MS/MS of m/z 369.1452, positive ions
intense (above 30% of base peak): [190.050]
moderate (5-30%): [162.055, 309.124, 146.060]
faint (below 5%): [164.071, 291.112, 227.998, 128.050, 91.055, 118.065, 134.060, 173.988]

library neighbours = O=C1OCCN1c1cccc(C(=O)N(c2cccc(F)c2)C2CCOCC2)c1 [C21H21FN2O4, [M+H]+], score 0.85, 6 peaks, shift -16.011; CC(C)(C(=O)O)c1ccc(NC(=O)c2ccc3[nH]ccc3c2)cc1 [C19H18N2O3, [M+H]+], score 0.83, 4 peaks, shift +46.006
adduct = [M+H]+
candidate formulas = C20H20N2O5 (+1.9 ppm), C19H25ClO5 (-3.1 ppm), C15H29ClN2O2S2 (+5.5 ppm), C19H21N4O2P (-6.2 ppm); 101 CHNOPSFCl formulas within 10 ppm
formula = C20H20N2O5
fragments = 309.124 C18H17N2O3+, 291.112 C18H15N2O2+, 190.050 C10H8NO3+, 164.071 C9H10NO2+, 162.055 C9H8NO2+, 146.060 C9H8NO+
neutral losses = C2H4O2 (acetic acid) to 309.124
diagnostic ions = 91.055 = benzyl/tropylium
smiles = CC(=O)OCCc1cccc(NC(=O)c2cccc(N3CCOC3=O)c2)c1
name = 2-{3-[3-(2-oxo-1,3-oxazolidin-3-yl)benzamido]phenyl}ethyl acetate
instrument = Bruker timsTOF Pro 2
collision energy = 40 eV
ccs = 188.8
